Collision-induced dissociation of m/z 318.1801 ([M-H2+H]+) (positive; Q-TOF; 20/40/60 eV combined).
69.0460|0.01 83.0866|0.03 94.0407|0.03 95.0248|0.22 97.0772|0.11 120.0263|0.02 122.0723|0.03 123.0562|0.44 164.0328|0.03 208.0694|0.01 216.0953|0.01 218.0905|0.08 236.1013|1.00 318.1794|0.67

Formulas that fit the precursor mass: C17H25N3O3 (-3.5 ppm), C10H25N9OS (-5.7 ppm), C16H30ClNO3 (-9.2 ppm); 17 CHNOPSFCl formulas within 10 ppm
MolecularFormula: C17H25N3O3
Which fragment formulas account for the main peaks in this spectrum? 236.1013 C11H14N3O3+, 218.0905 C11H12N3O2+, 123.0562 C6H7N2O+, 122.0723 C6H8N3+, 97.0772 C5H9N2+, 95.0248 C4H3N2O+
What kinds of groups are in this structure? amide, aniline nitrogen, benzene ring, pyrrolidine
Deduced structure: CCCOc1cccc(NCC(=O)NCC(=O)N2CCCC2)c1
